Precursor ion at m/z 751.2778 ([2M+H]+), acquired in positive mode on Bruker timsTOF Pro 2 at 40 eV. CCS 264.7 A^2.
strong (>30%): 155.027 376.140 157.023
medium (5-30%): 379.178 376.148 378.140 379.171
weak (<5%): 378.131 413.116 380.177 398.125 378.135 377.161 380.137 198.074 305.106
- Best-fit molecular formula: C19H22ClN3O3
- Give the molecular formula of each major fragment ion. 155.027 C8H8ClO+
- Give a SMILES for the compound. c1cc(NC(=O)CN(C)Cc2ccc(OC)c(Cl)c2)ccc1NC(C)=O
